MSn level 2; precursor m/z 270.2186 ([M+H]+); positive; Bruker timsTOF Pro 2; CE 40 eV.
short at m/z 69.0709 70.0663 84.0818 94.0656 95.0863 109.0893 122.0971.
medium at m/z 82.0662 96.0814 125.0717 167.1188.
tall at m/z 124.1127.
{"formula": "C14H27N3O2", "smiles": "C=CCN1CCC(NC(=O)NC(CO)C(C)C)CC1"}
